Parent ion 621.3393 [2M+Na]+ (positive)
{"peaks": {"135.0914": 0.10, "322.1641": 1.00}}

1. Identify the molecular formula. C16H21N5O
2. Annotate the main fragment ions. 322.1641 C16H21N5NaO+, 135.0914 C8H11N2+
3. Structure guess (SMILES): Cc1ccc(C(=O)NCc2nnc(C3CC3)n2C2CC2)n1C
4. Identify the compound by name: N-[(4,5-dicyclopropyl-4H-1,2,4-triazol-3-yl)methyl]-1,5-dimethyl-1H-pyrrole-2-carboxamide
5. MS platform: Bruker timsTOF Pro 2
6. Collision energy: stepped 20/40/60 eV
7. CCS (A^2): 249.3
